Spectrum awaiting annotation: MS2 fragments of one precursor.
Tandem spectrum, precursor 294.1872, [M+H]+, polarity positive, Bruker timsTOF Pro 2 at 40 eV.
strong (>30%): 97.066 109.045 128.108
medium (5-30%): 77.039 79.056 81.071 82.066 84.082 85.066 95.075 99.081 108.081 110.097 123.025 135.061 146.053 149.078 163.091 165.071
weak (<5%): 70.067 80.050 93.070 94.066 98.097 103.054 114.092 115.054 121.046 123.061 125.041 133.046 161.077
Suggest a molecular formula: C17H24FNO2
Which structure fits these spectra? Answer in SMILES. CC(NCC1CCOC1c1ccc(F)cc1)C1CCOC1
What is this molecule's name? {[(2R,3S)-2-(4-fluorophenyl)oxolan-3-yl]methyl}[1-(oxolan-3-yl)ethyl]amine
